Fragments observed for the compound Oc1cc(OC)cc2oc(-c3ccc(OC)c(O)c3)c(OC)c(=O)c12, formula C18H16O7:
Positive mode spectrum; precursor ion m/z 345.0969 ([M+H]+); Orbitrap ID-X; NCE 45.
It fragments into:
**big peaks [> 30 %]** 315.0498 330.0734
**mid-size peaks [5–30 %]** 259.0599 287.0551 329.0657 345.0967
**small peaks [≤ 5 %]** 301.0709
